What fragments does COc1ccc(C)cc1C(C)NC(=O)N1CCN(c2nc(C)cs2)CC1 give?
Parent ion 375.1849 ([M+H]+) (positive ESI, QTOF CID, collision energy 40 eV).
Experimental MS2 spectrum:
91.0544: 8
117.0701: 6
119.0858: 24
134.0730: 11
141.0485: 7
149.0965: 100
184.0907: 17
210.0699: 7
CCS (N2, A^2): 180.5
